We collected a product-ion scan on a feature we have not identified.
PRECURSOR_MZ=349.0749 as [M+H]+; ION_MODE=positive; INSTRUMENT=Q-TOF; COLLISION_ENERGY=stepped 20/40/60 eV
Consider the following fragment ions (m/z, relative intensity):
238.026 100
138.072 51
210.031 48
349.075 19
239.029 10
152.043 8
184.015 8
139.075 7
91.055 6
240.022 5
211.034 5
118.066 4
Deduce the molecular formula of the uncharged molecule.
C13H12F4N4OS
Name:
N-(3-fluorophenyl)-2-{[4-(2,2,2-trifluoroethyl)-4H-1,2,4-triazol-3-yl]sulfanyl}propanamide
Give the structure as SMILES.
CC(Sc1nncn1CC(F)(F)F)C(=O)Nc1cccc(F)c1
